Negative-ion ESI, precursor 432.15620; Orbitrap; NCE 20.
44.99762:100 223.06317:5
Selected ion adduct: [M+HCOO]-
Possible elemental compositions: C23H21N3O3 (-0.8 ppm), C15H25N5O5S (+0.9 ppm), C12H26FN5O6S (-2.0 ppm), C18H30ClN3S2 (+2.7 ppm), C14H30ClN3O5S (-3.8 ppm); 50 CHNOPSFCl formulas within 5 ppm
Give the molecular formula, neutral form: C23H21N3O3
Peak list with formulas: 44.99762 CHO2-
Sum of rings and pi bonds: 15
Structure, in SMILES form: c12ccccc1C(=O)OC21CCCN(C(=O)c2ccc(Cn3ccnc3)cc2)C1
